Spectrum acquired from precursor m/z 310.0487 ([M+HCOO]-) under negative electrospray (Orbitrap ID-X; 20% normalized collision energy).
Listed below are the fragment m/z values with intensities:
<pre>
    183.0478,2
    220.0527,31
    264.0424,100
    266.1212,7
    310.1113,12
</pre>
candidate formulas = C13H12ClNO3 (-0.3 ppm), C5H14Cl2FN5O2 (-1.4 ppm), C10H13ClFNO4 (-4.6 ppm), C8H12ClF4NO2 (+4.6 ppm); 18 CHNOPSFCl formulas within 5 ppm
formula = C13H12ClNO3
